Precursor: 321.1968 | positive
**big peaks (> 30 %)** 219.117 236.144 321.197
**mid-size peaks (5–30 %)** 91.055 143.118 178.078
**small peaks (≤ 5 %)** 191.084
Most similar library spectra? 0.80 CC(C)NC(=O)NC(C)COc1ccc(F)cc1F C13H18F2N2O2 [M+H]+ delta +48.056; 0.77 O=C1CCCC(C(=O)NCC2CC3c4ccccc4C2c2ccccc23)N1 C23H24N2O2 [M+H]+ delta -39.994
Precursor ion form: [M+H]+
How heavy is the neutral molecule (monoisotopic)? 320.1889
Neutral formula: C21H24N2O
Which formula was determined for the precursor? C21H25N2O+
Note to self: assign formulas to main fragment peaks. 236.144 C17H18N+, 219.117 C17H15+, 143.118 C7H15N2O+
Which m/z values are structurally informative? 91.055 = benzyl/tropylium
Substructure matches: urea; benzene ring
Elucidated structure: C(CC)NC(=O)NCC1CC2c3ccccc3C1c1ccccc12
Which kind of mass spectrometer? Bruker timsTOF Pro 2
CE: 20 eV
CCS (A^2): 179.4
